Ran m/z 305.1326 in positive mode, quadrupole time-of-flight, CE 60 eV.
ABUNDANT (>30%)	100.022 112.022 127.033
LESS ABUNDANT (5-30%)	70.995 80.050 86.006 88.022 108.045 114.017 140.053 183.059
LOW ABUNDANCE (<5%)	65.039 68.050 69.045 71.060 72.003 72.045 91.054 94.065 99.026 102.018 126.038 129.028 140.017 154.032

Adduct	[M+H]+
Formula	C16H20N2O2S
Name	N-[(2-methyl-1,3-thiazol-5-yl)methyl]-2-(2-methylphenoxy)butanamide
Smiles	c1cccc(OC(CC)C(=O)NCc2cnc(C)s2)c1C
